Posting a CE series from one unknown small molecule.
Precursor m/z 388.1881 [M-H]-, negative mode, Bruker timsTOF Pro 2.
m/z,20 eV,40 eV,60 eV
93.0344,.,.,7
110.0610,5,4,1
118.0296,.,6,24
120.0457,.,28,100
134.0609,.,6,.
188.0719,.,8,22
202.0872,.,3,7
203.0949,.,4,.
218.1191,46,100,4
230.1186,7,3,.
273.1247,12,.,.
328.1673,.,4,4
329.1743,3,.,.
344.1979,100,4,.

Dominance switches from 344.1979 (C19H26N3O3-) to 120.0457 (C7H6NO-) across the collision energy range.
{"formula": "C20H27N3O5", "smiles": "COc1ccc(C(NC(=O)C2CCCN(C(=O)N3CCCC3)C2)C(=O)O)cc1"}
